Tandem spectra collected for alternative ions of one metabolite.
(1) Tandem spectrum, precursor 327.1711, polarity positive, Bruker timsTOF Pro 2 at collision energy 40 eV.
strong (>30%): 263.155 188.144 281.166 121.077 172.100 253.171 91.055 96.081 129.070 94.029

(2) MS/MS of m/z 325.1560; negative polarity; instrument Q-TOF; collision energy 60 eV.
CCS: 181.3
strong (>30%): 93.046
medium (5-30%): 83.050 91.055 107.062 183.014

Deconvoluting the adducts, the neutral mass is 326.1638 from 327.1711 as [M+H]+; 326.1633 from 325.1560 as [M-H]-.
{"formula": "C19H22N2O3", "fragments": "from the [M+H]+ precursor, 281.166 C18H21N2O+, 263.155 C18H19N2+, 188.144 C13H18N+, 172.100 C11H12N2+, 121.077 C7H9N2+", "smiles": "O=C(O)c1cccc(N2CCCC(CO)(Cc3ccccc3)C2)n1"}
